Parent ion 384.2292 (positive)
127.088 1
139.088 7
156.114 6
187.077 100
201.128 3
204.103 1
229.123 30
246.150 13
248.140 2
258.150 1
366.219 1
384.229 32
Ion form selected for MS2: [M+H]+. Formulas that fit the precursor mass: C22H29N3O3 (+2.7 ppm), C11H29N9O6 (-5.6 ppm), C15H26FN9O2 (+6.7 ppm), C18H25N9O (+9.7 ppm); 46 CHNOPSFCl formulas within 10 ppm. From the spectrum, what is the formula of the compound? C22H29N3O3. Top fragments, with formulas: 246.150 C15H20NO2+, 229.123 C15H17O2+, 201.128 C14H17O+, 187.077 C12H11O2+, 156.114 C7H14N3O+, 139.088 C7H11N2O+. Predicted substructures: amide, benzene ring. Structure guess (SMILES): CC(C)c1ccc2c(c1)C1(CCO2)CC1C(=O)NCCc1nc(C(C)C)no1. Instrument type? Bruker timsTOF Pro 2. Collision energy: 20 eV. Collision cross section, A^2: 186.5.
